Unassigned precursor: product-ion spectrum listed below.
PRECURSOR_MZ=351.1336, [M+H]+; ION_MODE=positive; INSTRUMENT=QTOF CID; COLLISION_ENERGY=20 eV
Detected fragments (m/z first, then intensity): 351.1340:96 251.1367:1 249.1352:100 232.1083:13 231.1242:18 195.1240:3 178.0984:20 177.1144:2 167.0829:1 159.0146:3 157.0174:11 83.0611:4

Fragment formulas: 249.1352 C12H17N4O2+; 232.1083 C12H14N3O2+; 231.1242 C12H15N4O+; 178.0984 C9H12N3O+; 157.0174 C6H6ClN2O+; 83.0611 C4H7N2+
The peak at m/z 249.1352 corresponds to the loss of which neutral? C3H3ClN2
Assigned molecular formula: C15H19ClN6O2
Q: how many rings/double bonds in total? 9
Molecular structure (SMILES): Cn1ccnc1C1NC(=O)CCC1NC(=O)CCn1cc(Cl)cn1
